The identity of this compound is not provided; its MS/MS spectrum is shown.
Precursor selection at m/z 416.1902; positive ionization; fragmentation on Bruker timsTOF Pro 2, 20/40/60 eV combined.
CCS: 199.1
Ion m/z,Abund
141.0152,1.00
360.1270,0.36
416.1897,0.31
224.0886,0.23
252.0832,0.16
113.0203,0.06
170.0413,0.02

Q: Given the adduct [M+H]+, what is the neutral mass? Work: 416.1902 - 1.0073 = 415.1829 Da.
Of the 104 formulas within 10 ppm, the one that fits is C21H23F2N5O2 (+2.3 ppm, RDBE 12).
Main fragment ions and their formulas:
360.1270 C17H16F2N5O2+, loss of butene (C4H8)
252.0832 C13H12F2NO2+, loss of C8H12N4
224.0886 C12H12F2NO+, loss of C9H12N4O
141.0152 C7H3F2O+, loss of C14H21N5O
113.0203 C6H3F2+, loss of C15H21N5O2
Portions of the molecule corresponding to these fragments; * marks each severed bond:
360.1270 *n1cc(C#N)c(NC(=O)C2CCN(C(=O)c3ccc(F)cc3F)CC2)n1
252.0832 *C(=O)C1CCN(C(=O)c2ccc(F)cc2F)CC1
224.0886 *C1CCN(C(=O)c2ccc(F)cc2F)CC1
141.0152 *C(=O)c1ccc(F)cc1F
Compound: CC(C)(C)n1cc(C#N)c(NC(=O)C2CCN(C(=O)c3ccc(F)cc3F)CC2)n1; Formula: C21H23F2N5O2
